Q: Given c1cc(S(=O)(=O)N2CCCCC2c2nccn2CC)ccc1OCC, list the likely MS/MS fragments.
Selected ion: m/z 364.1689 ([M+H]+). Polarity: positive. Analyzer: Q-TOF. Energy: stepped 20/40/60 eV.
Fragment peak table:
77.039 6 C6H5+
82.053 5 C4H6N2+
91.055 4 C7H7+
97.077 16 C5H9N2+
109.029 7
110.084 8 C6H10N2+
121.069 16
123.092 7 C7H11N2+
135.092 4 C8H11N2+
137.060 4
141.001 2 C6H5O2S+
149.098 16
150.110 2
163.123 5 C10H15N2+
185.027 20 C8H9O3S+
268.101 9 C13H18NO3S+
364.171 100 C18H26N3O3S+
